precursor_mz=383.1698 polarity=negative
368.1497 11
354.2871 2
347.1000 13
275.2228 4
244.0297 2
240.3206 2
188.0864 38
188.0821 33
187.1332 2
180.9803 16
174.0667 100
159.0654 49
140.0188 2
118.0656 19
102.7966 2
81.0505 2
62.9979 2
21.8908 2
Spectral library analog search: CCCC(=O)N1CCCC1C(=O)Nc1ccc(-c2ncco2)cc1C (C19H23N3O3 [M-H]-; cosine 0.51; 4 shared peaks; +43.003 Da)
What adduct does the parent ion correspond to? [M-H]-
What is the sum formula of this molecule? C18H23F3N4O2
Deduced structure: Cc1nc2c(c(C)c1CCC(=O)N1CCCC(C(F)(F)F)C1)c(=O)[nH]n2C
MS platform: Bruker timsTOF Pro 2
Energy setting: 40 eV
Collision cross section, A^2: 190.7
